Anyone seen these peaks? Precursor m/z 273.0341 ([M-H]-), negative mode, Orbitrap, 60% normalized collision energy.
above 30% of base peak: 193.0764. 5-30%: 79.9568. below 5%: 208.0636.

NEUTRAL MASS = 274.0412
FORMULA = C13H10N2O3S
PRECURSOR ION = C13H9N2O3S-
FRAGMENTS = 193.0764 C13H9N2-, 79.9568 O3S-
CLASS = Phenylbenzimidazoles
NAME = Ensulizole
SMILES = O=S(=O)(O)c1ccc2nc(-c3ccccc3)[nH]c2c1
